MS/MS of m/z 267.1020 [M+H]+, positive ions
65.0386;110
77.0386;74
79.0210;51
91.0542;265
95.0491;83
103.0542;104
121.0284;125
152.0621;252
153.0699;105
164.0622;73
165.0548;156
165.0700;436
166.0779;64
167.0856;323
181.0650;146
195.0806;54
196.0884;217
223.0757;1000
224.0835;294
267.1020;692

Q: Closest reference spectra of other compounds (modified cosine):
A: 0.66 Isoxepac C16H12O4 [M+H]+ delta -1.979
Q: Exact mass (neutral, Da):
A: 266.0943
Q: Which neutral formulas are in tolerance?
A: C17H14O3 (+1.6 ppm), C5H14F4N6S (+3.9 ppm), C9H18N2O5S (+4.1 ppm); 14 CHNOPSFCl formulas within 5 ppm
Q: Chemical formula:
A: C17H14O3
Q: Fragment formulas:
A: 224.0835 C15H12O2+; 223.0757 C15H11O2+; 195.0806 C14H11O+; 77.0386 C6H5+
Q: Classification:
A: Isoflavonoids / O-methylated isoflavonoids
Q: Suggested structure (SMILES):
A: c1(-c2coc3cc(OC)cc(C)c3c2=O)ccccc1
Q: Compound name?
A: 5-Methyl-7-methoxyisoflavone
Q: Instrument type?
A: Orbitrap ID-X, MSn scans merged into one pseudo-MS2
Q: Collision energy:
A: stepped or merged NCE 20/40/60
